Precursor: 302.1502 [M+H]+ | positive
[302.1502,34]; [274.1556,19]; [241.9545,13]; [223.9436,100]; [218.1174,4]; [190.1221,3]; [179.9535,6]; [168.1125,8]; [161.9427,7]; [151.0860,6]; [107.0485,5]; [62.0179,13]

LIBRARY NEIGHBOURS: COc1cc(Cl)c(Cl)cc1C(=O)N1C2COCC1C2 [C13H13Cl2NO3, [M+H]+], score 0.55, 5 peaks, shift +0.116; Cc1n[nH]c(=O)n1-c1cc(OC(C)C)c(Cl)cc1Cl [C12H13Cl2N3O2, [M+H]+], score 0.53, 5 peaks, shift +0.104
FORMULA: C16H19N3O3
INSTRUMENT: Orbitrap ID-X
COLLISION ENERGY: NCE 15
